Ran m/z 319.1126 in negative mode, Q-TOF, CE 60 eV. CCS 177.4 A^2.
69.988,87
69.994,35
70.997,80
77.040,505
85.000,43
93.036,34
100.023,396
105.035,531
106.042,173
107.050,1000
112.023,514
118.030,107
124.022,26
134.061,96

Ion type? [M-H]-. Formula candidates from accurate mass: C16H20N2O3S (+1.3 ppm), C9H14F6N6 (+4.6 ppm), C11H20F4N2O2S (+5.4 ppm), C16H23ClF2S (+6.8 ppm); 53 CHNOPSFCl formulas within 10 ppm. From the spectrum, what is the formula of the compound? C16H20N2O3S. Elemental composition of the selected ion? C16H19N2O3S-. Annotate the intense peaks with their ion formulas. 112.023 C5H6NS-, 107.050 C7H7O-, 105.035 C7H5O-, 100.023 C4H6NS-, 77.040 C6H5-. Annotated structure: CCc1nc(CN(C)Cc2ccc(OCC(=O)O)cc2)cs1.
